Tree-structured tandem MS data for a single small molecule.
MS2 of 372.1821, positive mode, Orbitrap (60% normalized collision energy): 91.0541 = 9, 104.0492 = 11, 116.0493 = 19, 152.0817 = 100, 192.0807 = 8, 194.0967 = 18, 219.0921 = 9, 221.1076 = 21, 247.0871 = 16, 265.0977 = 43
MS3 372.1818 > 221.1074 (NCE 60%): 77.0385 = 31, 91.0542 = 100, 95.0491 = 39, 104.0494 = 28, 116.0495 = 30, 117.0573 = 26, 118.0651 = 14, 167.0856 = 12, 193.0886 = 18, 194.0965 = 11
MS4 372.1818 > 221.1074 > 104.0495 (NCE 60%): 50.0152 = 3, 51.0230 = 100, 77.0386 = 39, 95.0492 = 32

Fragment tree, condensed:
C22H22N5O+ -(C7H9N3O)-> C15H13N2+
{"adduct": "[M+H]+", "formula": "C22H21N5O", "smiles": "CCc1ncn(C)c1NC(=O)c1cc(-c2ccccc2)n(-c2ccccc2)n1"}
